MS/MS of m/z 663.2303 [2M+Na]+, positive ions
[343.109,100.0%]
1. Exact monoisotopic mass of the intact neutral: 320.1195
2. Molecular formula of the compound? C16H20N2O3S
3. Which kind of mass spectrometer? Bruker timsTOF Pro 2
4. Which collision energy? 20/40/60 eV combined
5. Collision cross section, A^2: 247.4
